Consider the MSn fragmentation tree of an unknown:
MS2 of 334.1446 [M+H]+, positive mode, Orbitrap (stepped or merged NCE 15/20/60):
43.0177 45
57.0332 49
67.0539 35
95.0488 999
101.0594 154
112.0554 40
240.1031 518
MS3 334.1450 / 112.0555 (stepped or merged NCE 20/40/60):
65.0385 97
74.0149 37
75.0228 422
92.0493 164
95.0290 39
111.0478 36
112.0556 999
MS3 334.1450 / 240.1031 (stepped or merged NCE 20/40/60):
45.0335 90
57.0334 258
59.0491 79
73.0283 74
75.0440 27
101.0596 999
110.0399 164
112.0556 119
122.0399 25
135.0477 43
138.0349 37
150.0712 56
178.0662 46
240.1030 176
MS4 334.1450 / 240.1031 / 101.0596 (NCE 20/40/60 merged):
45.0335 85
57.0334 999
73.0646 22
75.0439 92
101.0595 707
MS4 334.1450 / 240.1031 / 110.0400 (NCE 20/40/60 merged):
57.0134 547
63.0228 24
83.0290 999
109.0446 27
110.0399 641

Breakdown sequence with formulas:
C18H21FNO4+, minus C12H14O4 gives C6H7FN+
C18H21FNO4+, minus C6H6O gives C12H15FNO3+, minus C7H6FNO gives C5H9O2+
C18H21FNO4+, minus C6H6O gives C12H15FNO3+, minus C6H10O3 gives C6H5FN+
1. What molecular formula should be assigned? C18H20FNO4
2. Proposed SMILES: Cc1ccc(CN(C(=O)C2OCCOC2C)c2ccc(F)cc2)o1
